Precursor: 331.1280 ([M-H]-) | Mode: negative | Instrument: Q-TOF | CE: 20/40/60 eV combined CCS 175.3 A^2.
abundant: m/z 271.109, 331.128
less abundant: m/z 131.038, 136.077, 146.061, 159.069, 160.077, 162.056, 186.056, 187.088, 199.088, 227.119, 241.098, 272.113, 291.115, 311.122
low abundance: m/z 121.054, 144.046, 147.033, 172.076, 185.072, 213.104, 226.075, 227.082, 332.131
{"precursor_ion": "C15H18F3N2O3-", "fragments": "271.109 C15H15N2O3-, 186.056 C11H8NO2-, 136.077 C8H10NO-", "formula": "C15H19F3N2O3", "rdbe": "6", "smiles": "CCc1ccc(O)c(NC(=O)C2COCCN2CC(F)(F)F)c1"}
